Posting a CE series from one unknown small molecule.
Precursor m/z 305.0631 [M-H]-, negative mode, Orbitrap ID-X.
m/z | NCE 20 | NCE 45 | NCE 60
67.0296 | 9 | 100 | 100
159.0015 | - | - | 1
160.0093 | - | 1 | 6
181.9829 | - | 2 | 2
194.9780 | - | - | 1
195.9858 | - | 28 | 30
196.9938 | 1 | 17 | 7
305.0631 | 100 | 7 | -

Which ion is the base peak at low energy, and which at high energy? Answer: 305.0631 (C14H14ClN4S-) and 67.0296 (C3H3N2-), respectively.
FRAGMENTS	196.9938 C8H6ClN2S-; 195.9858 C8H5ClN2S-; 67.0296 C3H3N2-
FORMULA	C14H15ClN4S
SMILES	Cc1cc(Cl)cc2sc(NCCCn3ccnc3)nc12
